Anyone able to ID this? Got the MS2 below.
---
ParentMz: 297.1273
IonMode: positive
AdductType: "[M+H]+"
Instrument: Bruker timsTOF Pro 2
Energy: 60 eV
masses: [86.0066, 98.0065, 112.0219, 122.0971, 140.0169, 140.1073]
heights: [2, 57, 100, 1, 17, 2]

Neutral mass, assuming [M+H]+: 297.1273 - 1.0073 = 296.1200 Da.
Against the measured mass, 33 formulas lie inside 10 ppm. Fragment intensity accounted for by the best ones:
C14H20N2O3S +1.9 ppm, 100%
C9H15F3N6O2 -2.8 ppm, 100%
C10H19F2N4O2P -4.5 ppm, 100%
C11H18F2N2O5 +5.6 ppm, 100%
C12H17FN6S -6.5 ppm, 100%
Fragment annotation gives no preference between C14H20N2O3S and C9H15F3N6O2; C14H20N2O3S is the formula (+1.9 ppm, RDBE 6).
Fragment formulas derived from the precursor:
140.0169 C6H6NOS+, loss of C8H15NO2
112.0219 C5H6NS+, loss of C9H15NO3
98.0065 C4H4NS+, loss of C10H17NO3
Rough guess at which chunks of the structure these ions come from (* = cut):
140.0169 *C(=O)CCc1nccs1
112.0219 *CCc1nccs1
98.0065 *Cc1nccs1
Conclusion: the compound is O=C(O)CCC1CCCCN1C(=O)CCc1nccs1, formula C14H20N2O3S.
